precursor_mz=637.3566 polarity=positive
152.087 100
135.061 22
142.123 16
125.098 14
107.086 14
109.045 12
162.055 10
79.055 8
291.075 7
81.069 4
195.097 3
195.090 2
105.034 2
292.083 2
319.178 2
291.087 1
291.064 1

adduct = [2M+H]+
neutral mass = 318.1744
formula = C18H23FN2O2
fragments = 162.055 C9H8NO2+; 152.087 C9H11FN+; 142.123 C8H16NO+; 135.061 C9H8F+; 125.098 C8H13O+; 109.045 C7H6F+; 107.086 C8H11+; 79.055 C6H7+
smiles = O=C(NC1CC1c1cccc(F)c1)NC1CCCC2OCCC12
instrument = Bruker timsTOF Pro 2
collision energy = 60 eV
ccs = 259.0
